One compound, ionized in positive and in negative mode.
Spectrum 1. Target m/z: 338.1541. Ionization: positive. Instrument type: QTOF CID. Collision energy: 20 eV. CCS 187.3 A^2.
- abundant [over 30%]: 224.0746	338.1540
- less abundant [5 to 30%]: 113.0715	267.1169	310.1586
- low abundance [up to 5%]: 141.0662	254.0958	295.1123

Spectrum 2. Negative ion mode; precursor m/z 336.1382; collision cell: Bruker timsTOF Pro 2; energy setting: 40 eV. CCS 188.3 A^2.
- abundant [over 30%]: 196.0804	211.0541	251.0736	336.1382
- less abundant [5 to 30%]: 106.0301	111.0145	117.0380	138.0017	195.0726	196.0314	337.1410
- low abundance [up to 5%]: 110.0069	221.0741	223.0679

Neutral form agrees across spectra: 337.1468 from 338.1541 as [M+H]+; 337.1455 from 336.1382 as [M-H]-.
{"formula": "C16H23N3O3S", "fragments": "from the [M+H]+ precursor, 310.1586 C15H24N3O2S+; 267.1169 C13H19N2O2S+; 224.0746 C11H14NO2S+; 141.0662 C6H9N2O2+; 113.0715 C5H9N2O+", "smiles": "Cc1cc(NC(=O)C(C)(C)C)sc1C(=O)N1CCNC(=O)C1C"}
